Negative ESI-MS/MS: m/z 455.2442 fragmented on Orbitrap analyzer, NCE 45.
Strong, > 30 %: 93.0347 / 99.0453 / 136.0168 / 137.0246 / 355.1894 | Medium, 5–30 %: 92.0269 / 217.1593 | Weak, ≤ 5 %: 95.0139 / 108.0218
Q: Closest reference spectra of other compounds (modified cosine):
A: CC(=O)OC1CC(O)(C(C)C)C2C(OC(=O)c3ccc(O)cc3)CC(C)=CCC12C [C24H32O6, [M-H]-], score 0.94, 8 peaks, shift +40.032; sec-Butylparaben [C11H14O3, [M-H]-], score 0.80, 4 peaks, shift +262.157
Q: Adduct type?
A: [M-H]-
Q: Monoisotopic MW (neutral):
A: 456.2512
Q: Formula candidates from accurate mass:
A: C27H36O6 (+0.6 ppm), C21H42Cl2N2O4 (-1.5 ppm), C16H29F5N10 (+3.9 ppm), C17H34F6N4O3 (-4.5 ppm); 60 CHNOPSFCl formulas within 5 ppm
Q: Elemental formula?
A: C27H36O6
Q: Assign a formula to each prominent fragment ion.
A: 137.0246 C7H5O3-, 136.0168 C7H4O3-, 99.0453 C5H7O2-, 93.0347 C6H5O-, 92.0269 C6H4O-
Q: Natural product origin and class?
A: Terpenoids > Sesquiterpenoids
Q: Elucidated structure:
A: CC=C(C)C(=O)OC1C=C(C)CC(OC(=O)c2ccc(O)cc2)C2C1(C)CCC2(O)C(C)C
Q: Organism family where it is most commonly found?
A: Apiaceae
